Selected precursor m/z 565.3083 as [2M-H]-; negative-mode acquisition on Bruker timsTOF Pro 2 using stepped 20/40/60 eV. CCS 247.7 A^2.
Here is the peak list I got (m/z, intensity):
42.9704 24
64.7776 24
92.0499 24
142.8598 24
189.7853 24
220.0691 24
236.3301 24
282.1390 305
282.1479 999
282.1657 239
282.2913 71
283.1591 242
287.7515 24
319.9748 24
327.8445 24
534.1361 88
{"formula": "C18H21NO2", "rdbe": "9", "smiles": "CC(C)(CNC(=O)c1cccc2cc(O)ccc12)C1CC1"}
